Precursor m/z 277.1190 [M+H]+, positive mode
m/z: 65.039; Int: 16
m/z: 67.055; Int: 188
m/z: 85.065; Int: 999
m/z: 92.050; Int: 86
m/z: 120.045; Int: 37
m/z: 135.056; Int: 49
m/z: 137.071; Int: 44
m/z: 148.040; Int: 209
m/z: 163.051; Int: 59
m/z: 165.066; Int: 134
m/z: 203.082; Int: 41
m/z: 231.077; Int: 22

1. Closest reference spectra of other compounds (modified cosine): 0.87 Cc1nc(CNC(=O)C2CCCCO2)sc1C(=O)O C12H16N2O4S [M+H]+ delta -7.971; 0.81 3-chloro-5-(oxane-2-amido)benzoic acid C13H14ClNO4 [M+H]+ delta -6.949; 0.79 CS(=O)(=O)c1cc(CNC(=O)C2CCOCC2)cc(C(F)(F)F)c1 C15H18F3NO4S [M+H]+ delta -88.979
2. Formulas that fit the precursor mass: C6H18ClFN6O3 (+1.6 ppm), C14H16N2O4 (+2.6 ppm), C14H19ClF2O (+9.0 ppm); 25 CHNOPSFCl formulas within 10 ppm
3. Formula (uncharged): C14H16N2O4
4. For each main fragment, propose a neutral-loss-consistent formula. 148.040 C8H6NO2+, 85.065 C5H9O+, 67.055 C5H7+
5. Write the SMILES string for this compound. O=C1COc2c(cccc2NC(=O)C2CCCCO2)N1
6. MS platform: Bruker timsTOF Pro 2
7. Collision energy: 40 eV
8. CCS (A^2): 164.2
